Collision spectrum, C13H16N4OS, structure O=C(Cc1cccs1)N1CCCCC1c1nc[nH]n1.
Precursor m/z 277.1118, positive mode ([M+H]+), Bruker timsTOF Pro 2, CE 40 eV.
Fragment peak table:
70.0411 17
84.0817 100
97.0114 63
136.0876 14
151.0985 4
153.1142 36
